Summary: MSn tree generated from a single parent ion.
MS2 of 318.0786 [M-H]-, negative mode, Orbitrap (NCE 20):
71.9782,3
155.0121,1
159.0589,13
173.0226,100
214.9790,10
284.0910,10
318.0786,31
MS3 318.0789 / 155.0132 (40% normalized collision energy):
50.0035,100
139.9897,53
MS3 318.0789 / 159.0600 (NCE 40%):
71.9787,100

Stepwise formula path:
C11H17ClN5O2S-, minus C6H13NO2S gives C5H4ClN4-
C11H17ClN5O2S-, minus C5H6ClN3O gives C6H11N2OS-
formula	C11H18ClN5O2S
smiles	n1c(C(=O)NNC(=S)NCCCOCC)c(Cl)cn1C
name	2-[(4-chloro-1-methyl-1H-pyrazol-3-yl)carbonyl]-N-(3-ethoxypropyl)hydrazinecarbothioamide
